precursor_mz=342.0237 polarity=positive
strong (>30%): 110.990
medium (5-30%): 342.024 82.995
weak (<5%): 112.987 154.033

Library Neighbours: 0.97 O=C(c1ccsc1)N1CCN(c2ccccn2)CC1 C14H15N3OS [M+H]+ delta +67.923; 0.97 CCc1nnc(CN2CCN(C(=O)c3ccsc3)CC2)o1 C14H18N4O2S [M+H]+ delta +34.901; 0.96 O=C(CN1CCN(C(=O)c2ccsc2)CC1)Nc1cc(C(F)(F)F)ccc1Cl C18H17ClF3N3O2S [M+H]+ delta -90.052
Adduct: [M+H]+
Candidate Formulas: C11H8ClN5O6 (+0.3 ppm), C10H16NO6PS2 (+2.2 ppm), C14H13Cl2N3OS (+2.3 ppm); 110 CHNOPSFCl formulas within 10 ppm
Formula: C14H13Cl2N3OS
Precursor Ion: C14H14Cl2N3OS+
Smiles: O=C(c1ccsc1)N1CCN(c2ncc(Cl)cc2Cl)CC1
Instrument: Bruker timsTOF Pro 2
Collision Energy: stepped 20/40/60 eV
Ccs: 172.5
